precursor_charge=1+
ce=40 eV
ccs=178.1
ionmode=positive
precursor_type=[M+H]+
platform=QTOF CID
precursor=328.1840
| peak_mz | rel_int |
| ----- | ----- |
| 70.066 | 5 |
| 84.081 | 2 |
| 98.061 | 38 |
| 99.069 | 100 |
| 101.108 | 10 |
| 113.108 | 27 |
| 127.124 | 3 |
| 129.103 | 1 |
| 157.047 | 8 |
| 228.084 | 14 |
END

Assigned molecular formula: C16H23F2N3O2
Structural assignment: CC(Oc1ccc(F)c(F)c1)C(=O)NCCN1CCN(C)CC1
